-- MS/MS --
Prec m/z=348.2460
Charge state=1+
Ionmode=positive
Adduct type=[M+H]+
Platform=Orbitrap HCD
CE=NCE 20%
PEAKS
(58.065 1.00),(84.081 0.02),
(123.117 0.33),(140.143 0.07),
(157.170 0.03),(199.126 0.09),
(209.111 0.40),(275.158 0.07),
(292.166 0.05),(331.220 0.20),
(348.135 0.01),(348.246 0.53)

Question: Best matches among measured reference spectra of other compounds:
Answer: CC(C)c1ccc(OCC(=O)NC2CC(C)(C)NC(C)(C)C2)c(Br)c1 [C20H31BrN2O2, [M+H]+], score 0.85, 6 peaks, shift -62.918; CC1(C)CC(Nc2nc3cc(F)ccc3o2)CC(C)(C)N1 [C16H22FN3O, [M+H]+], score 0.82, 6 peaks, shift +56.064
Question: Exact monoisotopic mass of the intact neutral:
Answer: 347.2395
Question: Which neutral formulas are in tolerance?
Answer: C17H31F2N3O2 (+0.8 ppm), C22H34ClN (+2.1 ppm), C20H33N3S (-2.3 ppm), C20H30FN3O (+4.1 ppm); 7 CHNOPSFCl formulas within 5 ppm
Question: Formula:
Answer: C20H33N3S
Question: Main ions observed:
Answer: 331.220 C20H31N2S+; 209.111 C11H17N2S+; 199.126 C10H19N2S+; 123.117 C9H15+; 58.065 C3H8N+
Question: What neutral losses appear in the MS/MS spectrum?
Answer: H3N (ammonia) to 331.220
Question: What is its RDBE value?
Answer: 6
Question: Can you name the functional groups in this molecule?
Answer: secondary amine, aniline nitrogen, benzene ring, piperidine
Question: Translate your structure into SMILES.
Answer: CCCCc1ccc(NC(=S)NC2CC(C)(C)NC(C)(C)C2)cc1
